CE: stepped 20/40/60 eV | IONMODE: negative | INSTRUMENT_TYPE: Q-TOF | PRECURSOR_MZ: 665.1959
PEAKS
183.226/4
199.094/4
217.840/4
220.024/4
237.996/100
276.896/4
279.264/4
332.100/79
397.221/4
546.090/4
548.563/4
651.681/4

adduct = [2M-H]-
formula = C17H16FNO5
smiles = O=C(O)CC1(NC(=O)c2ccc(-c3ccc(F)cc3)o2)CCOC1
name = 2-{3-[5-(4-fluorophenyl)furan-2-amido]oxolan-3-yl}acetic acid
